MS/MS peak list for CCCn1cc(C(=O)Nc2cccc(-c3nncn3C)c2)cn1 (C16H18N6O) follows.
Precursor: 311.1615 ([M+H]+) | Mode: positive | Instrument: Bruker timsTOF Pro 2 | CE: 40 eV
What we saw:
peak_list:
  - [95.024, 0.86]
  - [111.092, 0.03]
  - [137.071, 1.00]
  - [158.072, 0.16]
  - [174.091, 0.05]
  - [175.098, 0.65]
  - [201.078, 0.50]
  - [269.115, 0.41]
  - [281.114, 0.02]
  - [293.151, 0.03]
  - [311.162, 0.37]
Ion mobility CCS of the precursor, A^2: 183.7
